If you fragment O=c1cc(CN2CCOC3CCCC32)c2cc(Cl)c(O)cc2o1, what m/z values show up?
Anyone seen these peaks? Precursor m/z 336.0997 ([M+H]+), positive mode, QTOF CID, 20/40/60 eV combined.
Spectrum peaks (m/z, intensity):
82.066,3 [C5H8N+] 84.081,3 [C5H10N+] 96.081,8 [C6H10N+] 98.060,9 [C5H8NO+] 126.092,6 [C7H12NO+] 141.011,3 148.051,3 153.010,3 [C8H6ClO+] 157.006,3 181.006,24 [C9H6ClO2+] 197.000,4 [C9H6ClO3+] 209.000,3 [C10H6ClO3+] 247.053,3 252.043,5 [C12H11ClNO3+] 336.100,100 [C17H19ClNO4+]
Collision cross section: 178.6
